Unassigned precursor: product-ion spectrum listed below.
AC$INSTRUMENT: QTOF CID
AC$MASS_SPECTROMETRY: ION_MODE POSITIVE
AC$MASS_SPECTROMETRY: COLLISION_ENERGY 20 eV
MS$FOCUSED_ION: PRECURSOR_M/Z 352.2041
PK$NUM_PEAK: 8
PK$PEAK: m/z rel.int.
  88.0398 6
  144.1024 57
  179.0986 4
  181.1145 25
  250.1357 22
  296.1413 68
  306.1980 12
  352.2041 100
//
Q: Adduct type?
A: [M+H]+
Q: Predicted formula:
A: C18H26FN3O3
Q: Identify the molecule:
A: 2-[(butan-2-yl)({2-[4-(2-fluorophenyl)piperazin-1-yl]-2-oxoethyl})amino]acetic acid
Q: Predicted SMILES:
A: CCC(C)N(CC(=O)O)CC(=O)N1CCN(c2ccccc2F)CC1
